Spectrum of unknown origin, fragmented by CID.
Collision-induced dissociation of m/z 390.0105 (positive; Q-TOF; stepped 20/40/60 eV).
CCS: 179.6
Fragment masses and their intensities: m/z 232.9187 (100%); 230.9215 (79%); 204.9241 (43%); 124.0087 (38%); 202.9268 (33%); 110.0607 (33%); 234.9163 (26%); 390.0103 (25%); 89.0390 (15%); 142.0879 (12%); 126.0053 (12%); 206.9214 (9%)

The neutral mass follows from [M+H]+ as 390.0105 - 1.0073 = 389.0032 Da.
Allowing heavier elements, C15H17BrClNO4 fits at +0.7 ppm (RDBE 7).
Which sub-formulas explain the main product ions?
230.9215 C8H5BrClO+, loss of C7H13NO3
202.9268 C7H5BrCl+, loss of C8H13NO4
142.0879 C7H12NO2+, loss of C8H6BrClO2
124.0087 C7H5Cl+, loss of C8H13BrNO4
110.0607 C6H8NO+, loss of C9H10BrClO3
89.0390 C7H5+, loss of C8H13BrClNO4
Explained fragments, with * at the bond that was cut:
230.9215 *C(=O)c1cc(C)c(Br)c(Cl)c1
202.9268 *c1cc(C)c(Br)c(Cl)c1
124.0087 *c1cc(C)c(*)c(Cl)c1
110.0607 *N1CCC(*)(COC)C1
So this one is 1-(4-bromo-3-chloro-5-methylbenzoyl)-3-(methoxymethyl)pyrrolidine-3-carboxylic acid, C15H17BrClNO4, with SMILES COCC1(C(=O)O)CCN(C(=O)c2cc(C)c(Br)c(Cl)c2)C1.
Be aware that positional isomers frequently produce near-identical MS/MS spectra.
